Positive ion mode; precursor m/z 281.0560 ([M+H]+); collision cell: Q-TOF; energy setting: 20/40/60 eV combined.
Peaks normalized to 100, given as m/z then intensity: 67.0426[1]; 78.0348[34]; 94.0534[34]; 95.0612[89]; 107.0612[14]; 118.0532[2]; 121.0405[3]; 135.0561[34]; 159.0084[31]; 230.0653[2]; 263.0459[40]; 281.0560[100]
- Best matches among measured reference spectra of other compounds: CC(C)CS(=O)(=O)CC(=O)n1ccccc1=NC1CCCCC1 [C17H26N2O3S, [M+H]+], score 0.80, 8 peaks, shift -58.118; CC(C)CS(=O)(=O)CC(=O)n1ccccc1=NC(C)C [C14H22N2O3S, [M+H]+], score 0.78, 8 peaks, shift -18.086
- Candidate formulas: C8H14ClN4O3P (-1.7 ppm), C13H10F2N2OS (+1.9 ppm), C9H14Cl2N4O2 (-2.3 ppm), C12H9FN2O5 (-2.9 ppm), C14H11F2O2P (+8.0 ppm); 49 CHNOPSFCl formulas within 10 ppm
- what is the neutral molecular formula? C13H10F2N2OS
- Identify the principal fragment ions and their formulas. 263.0459 C13H9F2N2S+; 159.0084 C7H5F2S+; 135.0561 C7H7N2O+
- Structure, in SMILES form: O=C(CSc1ccc(F)c(F)c1)Nc1ccccn1
